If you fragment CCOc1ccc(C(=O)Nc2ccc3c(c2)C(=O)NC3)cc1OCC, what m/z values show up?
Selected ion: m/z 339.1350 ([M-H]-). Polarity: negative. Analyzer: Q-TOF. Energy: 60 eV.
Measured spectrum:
79.019; 25 | 93.034; 6
105.022; 100 | 107.014; 22
118.029; 5 <C7H4NO-> | 147.056; 10 <C8H7N2O->
149.011; 6 | 173.036; 44 <C9H5N2O2->
197.071; 5 | 223.051; 7
225.066; 5 | 236.059; 8 <C14H8N2O2->
252.055; 19 <C14H8N2O3-> | 265.063; 16 <C15H9N2O3->
280.052; 6 | 281.057; 13 <C15H9N2O4->
Collision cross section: 192.9
